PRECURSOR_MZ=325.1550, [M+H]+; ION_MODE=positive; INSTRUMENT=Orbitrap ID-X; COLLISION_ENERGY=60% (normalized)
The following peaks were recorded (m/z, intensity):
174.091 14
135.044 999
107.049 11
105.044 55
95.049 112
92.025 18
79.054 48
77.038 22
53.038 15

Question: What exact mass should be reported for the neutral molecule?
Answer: 324.1474
Question: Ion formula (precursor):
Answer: C19H21N2O3+
Question: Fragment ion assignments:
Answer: 135.044 C8H7O2+, 95.049 C6H7O+, 79.054 C6H7+
Question: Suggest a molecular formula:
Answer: C19H20N2O3
Question: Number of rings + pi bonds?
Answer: 11
Question: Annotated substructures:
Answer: amide, lactam, methoxy, benzene ring
Question: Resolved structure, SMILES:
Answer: COc1ccccc1C(=O)NC1CCN(c2ccc(C)cc2)C1=O
